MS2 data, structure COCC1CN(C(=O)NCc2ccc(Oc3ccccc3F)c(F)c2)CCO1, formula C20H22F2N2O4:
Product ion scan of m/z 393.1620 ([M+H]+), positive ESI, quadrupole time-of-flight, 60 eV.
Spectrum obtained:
> 30 %: [100.0761 [C5H10NO+], 170.0530 [C12H7F+], 171.0603 [C12H8F+], 191.0671 [C12H9F2+], 219.0620 [C13H9F2O+]]
5–30 %: [74.0605 [C3H8NO+], 95.0296 [C6H4F+], 151.0547]
Ion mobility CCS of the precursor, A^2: 192.1
